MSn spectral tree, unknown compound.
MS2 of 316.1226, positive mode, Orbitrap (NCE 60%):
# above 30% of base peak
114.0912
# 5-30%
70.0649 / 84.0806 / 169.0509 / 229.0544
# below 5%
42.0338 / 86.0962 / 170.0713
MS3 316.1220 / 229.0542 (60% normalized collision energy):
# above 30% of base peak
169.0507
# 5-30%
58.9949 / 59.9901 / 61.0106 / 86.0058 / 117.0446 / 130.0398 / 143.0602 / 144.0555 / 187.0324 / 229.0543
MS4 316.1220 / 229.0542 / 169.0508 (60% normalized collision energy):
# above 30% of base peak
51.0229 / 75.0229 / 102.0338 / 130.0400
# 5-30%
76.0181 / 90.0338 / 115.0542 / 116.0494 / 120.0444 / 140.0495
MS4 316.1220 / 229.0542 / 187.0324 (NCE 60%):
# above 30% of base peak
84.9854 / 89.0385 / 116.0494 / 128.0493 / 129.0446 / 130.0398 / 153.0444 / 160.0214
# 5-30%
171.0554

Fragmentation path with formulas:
C15H18N5OS+, minus C4H9NO gives C11H9N4S+, minus C2H4S gives C9H5N4+
C15H18N5OS+, minus C4H9NO gives C11H9N4S+, minus CH2N2 gives C10H7N2S+
Which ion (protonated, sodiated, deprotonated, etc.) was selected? [M+H]+
MolecularFormula: C15H17N5OS
Give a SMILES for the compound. c1ccc2c(c1)[nH]c1nc(SCCN3CCOCC3)nnc12
